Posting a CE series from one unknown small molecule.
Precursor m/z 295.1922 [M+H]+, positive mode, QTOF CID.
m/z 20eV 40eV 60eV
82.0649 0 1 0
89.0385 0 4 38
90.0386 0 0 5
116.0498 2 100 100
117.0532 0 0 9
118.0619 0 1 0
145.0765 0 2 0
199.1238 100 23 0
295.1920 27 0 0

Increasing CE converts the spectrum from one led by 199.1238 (C13H15N2+) to one led by 116.0498 (C8H6N+).
FRAGMENTS	199.1238 C13H15N2+; 116.0498 C8H6N+; 89.0385 C7H5+
FORMULA	C18H22N4
SMILES	Cc1cc(C)n(CC2CCCN2Cc2cccc(C#N)c2)n1
